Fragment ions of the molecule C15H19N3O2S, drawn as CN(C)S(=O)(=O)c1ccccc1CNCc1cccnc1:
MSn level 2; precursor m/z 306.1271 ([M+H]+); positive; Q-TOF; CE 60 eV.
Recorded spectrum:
- > 30 %: 92.0500
- 5–30 %: 91.0548, 94.0654, 109.0112, 132.0808
- ≤ 5 %: 80.0499, 107.0606, 117.0573
